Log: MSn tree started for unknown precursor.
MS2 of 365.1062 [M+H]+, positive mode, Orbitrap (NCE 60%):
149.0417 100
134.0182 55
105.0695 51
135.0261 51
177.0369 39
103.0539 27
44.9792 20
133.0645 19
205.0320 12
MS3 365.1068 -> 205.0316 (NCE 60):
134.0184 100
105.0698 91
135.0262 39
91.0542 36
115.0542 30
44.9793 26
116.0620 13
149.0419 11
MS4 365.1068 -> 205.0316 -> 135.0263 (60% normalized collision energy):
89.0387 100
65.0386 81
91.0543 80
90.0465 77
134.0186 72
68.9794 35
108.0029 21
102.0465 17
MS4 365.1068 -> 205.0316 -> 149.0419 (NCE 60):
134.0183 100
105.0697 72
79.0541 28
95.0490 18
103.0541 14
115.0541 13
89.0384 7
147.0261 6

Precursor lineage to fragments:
C19H17N4O2S+ -(C8H8N4)-> C11H9O2S+ -(C2O2)-> C9H9S+
1. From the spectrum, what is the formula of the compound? C19H16N4O2S
2. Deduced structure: Cc1ccc(-n2nnnc2SCc2cc(=O)oc3cc(C)ccc23)cc1
